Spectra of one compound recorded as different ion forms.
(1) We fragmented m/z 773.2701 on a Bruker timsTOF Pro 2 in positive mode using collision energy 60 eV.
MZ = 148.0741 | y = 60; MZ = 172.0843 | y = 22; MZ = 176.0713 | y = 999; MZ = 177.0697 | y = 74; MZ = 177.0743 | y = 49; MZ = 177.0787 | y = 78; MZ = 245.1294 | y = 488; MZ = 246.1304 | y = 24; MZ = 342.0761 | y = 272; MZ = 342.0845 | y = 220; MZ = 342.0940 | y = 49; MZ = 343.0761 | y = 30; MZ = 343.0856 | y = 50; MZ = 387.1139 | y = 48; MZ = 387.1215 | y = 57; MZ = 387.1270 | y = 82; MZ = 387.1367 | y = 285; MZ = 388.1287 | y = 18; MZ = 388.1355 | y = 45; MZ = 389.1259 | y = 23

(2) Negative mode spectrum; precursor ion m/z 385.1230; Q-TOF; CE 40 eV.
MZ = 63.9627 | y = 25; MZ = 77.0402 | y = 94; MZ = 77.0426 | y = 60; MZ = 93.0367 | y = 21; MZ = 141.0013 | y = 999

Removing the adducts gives 386.1314 from 773.2701 as [2M+H]+; 386.1303 from 385.1230 as [M-H]-.
Formula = C20H22N2O4S
Fragments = from the [2M+H]+ precursor, 245.1294 C14H17N2O2+, 176.0713 C10H10NO2+, 148.0741 C9H10NO+
Smiles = CN(C)C(=O)c1cccc(C(=O)NC2CC(S(=O)(=O)c3ccccc3)C2)c1
